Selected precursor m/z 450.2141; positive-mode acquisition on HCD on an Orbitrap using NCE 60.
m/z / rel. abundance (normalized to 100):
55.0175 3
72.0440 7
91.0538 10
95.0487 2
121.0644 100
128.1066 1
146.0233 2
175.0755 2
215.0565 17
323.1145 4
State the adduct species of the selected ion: [M+H]+
If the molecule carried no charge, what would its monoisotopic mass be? 449.2063
Which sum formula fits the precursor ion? C24H28N5O4+
Major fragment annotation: 215.0565 C10H7N4O2+, 121.0644 C8H9O+, 91.0538 C7H7+
Which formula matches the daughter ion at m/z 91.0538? C7H7+
m/z 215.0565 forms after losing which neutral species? C14H21NO2
Notable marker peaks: 91.0538 = benzyl/tropylium
Predicted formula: C24H27N5O4
How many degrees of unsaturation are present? 14
Functional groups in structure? amide, methoxy, benzene ring, pyrimidine
In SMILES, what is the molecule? CCC(C)NC(=O)CCn1c(=O)c2ccccc2n2c(=O)n(Cc3cccc(OC)c3)nc12
